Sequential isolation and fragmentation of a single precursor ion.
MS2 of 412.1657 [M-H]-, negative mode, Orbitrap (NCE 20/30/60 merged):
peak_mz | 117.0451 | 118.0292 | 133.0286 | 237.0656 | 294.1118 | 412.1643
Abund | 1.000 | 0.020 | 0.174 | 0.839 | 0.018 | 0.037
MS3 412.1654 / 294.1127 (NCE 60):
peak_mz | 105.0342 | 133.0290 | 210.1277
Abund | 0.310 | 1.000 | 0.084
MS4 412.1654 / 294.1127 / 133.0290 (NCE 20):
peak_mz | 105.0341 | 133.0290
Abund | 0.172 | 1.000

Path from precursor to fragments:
C25H22N3O3-, minus C7H6N2 gives C18H16NO3-, minus C10H11NO gives C8H5O2-
Which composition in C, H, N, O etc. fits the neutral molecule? C25H23N3O3. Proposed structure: CCc1cccc(C)c1NC(=O)COc1ccccc1C(=O)Nc1ccc(C#N)cc1.
